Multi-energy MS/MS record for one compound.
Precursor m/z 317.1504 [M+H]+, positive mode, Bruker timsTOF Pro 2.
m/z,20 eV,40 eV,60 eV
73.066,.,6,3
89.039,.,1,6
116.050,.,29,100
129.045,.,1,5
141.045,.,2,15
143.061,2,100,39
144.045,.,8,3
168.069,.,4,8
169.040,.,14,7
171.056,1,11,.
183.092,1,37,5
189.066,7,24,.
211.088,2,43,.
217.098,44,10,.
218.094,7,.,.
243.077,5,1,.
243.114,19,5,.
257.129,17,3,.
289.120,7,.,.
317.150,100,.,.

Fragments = 257.129 C15H17N2O2+, 243.114 C14H15N2O2+, 217.098 C12H13N2O2+, 211.088 C13H11N2O+, 189.066 C10H9N2O2+, 183.092 C12H11N2+, 171.056 C10H7N2O+, 169.040 C10H5N2O+
Formula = C17H20N2O4
Smiles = CCOC(=O)c1cc(NC(=O)C(CC)OC)c2ccccc2n1
